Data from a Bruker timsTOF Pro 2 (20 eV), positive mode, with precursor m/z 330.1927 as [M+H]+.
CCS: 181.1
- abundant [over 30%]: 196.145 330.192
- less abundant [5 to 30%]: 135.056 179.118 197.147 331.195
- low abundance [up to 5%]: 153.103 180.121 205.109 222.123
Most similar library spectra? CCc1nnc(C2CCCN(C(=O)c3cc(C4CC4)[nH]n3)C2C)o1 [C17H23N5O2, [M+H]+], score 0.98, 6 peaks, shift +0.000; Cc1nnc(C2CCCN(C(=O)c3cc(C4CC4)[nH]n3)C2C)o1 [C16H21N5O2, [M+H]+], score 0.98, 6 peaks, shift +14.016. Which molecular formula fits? C17H23N5O2. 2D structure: CCc1nnc(C2CCCN(C(=O)c3n[nH]c4c3CCC4)C2C)o1.
